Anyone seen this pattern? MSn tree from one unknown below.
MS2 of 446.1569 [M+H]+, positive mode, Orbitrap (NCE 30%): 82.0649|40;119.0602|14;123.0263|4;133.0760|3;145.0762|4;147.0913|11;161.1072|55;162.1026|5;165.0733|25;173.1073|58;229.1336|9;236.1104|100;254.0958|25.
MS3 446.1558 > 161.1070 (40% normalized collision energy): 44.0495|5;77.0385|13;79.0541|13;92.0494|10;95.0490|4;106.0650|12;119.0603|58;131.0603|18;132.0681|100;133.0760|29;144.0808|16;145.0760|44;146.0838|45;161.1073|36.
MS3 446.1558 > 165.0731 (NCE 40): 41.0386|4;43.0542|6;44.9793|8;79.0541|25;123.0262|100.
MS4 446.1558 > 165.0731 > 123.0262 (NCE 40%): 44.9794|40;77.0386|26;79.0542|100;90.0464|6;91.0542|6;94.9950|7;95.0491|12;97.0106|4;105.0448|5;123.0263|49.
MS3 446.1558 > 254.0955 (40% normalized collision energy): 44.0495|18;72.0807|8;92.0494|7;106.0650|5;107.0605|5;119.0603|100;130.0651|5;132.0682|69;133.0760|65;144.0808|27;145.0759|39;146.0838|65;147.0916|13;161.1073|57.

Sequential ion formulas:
C22H28N3O3S2+ -(C12H15NO3S2)-> C10H13N2+
C22H28N3O3S2+ -(C12H15N3O3S)-> C10H13S+ -(C3H6)-> C7H7S+
C22H28N3O3S2+ -(C11H12OS)-> C11H16N3O2S+
{"formula": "C22H27N3O3S2", "smiles": "CC(C)Sc1ccc(CC(=O)NCCN2c3ccccc3N(C3CC3)S2(=O)=O)cc1"}
